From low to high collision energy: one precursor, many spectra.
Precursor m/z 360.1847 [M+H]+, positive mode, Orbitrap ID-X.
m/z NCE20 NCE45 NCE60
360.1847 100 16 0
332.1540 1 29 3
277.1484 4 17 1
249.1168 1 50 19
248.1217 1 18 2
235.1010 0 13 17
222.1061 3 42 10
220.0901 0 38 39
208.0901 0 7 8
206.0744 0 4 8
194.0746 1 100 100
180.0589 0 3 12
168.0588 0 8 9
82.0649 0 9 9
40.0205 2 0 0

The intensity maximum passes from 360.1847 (C18H26N5OS+) at low energy to 194.0746 (C9H12N3S+) at high energy.
FRAGMENTS: 332.1540 C16H22N5OS+; 277.1484 C14H21N4S+; 249.1168 C12H17N4S+; 248.1217 C13H18N3S+; 235.1010 C11H15N4S+; 222.1061 C11H16N3S+; 220.0901 C11H14N3S+; 194.0746 C9H12N3S+
FORMULA: C18H25N5OS
NAME: 4-cyclobutyl-6-{4-[(5-methyl-1,2-oxazol-3-yl)methyl]piperazin-1-yl}-2-(methylsulfanyl)pyrimidine
SMILES: CSc1nc(C2CCC2)cc(N2CCN(Cc3cc(C)on3)CC2)n1
